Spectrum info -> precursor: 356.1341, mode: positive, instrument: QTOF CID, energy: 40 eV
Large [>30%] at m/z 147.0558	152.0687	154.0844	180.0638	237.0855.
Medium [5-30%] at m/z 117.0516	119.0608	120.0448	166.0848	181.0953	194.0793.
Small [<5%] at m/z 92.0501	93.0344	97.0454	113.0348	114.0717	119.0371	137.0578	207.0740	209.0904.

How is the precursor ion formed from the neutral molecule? [M+H]+
Which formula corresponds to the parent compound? C15H16F3N5O2
Can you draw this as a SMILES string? O=C(Cn1nnn(-c2ccccc2)c1=O)N1CCCC(C(F)(F)F)C1
